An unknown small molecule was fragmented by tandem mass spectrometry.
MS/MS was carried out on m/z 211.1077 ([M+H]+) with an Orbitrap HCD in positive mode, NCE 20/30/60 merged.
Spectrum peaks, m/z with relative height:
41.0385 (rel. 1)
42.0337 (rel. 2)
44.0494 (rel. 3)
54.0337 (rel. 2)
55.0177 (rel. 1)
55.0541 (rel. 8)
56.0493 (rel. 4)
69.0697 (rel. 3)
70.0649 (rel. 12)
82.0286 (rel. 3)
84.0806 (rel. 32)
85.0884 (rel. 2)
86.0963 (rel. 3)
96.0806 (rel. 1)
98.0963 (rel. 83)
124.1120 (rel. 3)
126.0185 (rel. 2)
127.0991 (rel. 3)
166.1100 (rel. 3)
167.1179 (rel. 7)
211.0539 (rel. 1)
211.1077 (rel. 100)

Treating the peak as [M+H]+ leaves a neutral of 211.1077 - 1.0073 = 210.1004 Da.
Candidates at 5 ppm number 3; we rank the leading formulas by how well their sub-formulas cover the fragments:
C10H14N2O3 -0.1 ppm, 100%
C8H16F2N2S +0.9 ppm, 90%
C5H15ClN6O +4.0 ppm, 39%
The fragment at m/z 167.1179 argues against C8H16F2N2S, since only C10H14N2O3 gives a fit, namely C9H15N2O+.
Chosen: C10H14N2O3. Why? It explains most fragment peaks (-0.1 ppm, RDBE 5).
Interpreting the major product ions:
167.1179 C9H15N2O+, loss of carbon dioxide (CO2)
98.0963 C6H12N+, loss of C4H3NO3
84.0806 C5H10N+, loss of C5H5NO3; tetrahydropyridinium (piperidine type)
82.0286 C4H4NO+, loss of C6H11NO2
70.0649 C4H8N+, loss of C6H7NO3
56.0493 C3H6N+, loss of C7H9NO3
55.0541 C4H7+, loss of C6H8N2O3
44.0494 C2H6N+, loss of C8H9NO3
Product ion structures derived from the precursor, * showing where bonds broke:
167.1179 *c1cc(CN2CCCCC2)on1
98.0963 *CN1CCCCC1
84.0806 *N1CCCCC1
82.0286 *Cc1cc(*)no1
Our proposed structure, O=C(O)c1cc(CN2CCCCC2)on1, matches the formula C10H14N2O3.
